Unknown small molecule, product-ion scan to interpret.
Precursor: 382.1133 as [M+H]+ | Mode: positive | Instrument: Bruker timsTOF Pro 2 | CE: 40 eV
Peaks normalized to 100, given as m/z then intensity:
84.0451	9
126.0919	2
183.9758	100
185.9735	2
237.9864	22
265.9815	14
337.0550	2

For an [M+H]+ ion, the uncharged species has mass 382.1133 - 1.0073 = 381.1060 Da.
Elemental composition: C17H24BrN3O2, +2.2 ppm, RDBE 7.
Explaining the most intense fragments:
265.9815 C11H9BrNO2+, loss of C6H16N2
237.9864 C10H9BrNO+, loss of C7H16N2O
183.9758 C7H7BrN+, loss of C10H18N2O2
84.0451 C4H6NO+, loss of C13H19BrN2O
Interpreted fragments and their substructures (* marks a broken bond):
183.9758 *Cc1ccc(N*)cc1Br
With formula C17H24BrN3O2, the structure that explains the spectrum is CC(C)N1CC(C(=O)Nc2ccc(CN(C)C)c(Br)c2)CC1=O.
